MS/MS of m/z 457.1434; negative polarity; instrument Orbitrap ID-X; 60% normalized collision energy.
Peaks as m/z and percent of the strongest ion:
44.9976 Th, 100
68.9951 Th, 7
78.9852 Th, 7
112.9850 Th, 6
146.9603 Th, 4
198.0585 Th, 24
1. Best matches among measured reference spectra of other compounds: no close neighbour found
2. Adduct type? [M+HCOO]-
3. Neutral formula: C22H24N2O4S
4. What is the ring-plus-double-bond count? 12
5. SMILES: Cc1ccc(N(Cc2ccc(C(=O)NCc3ccco3)cc2)S(C)(=O)=O)cc1C
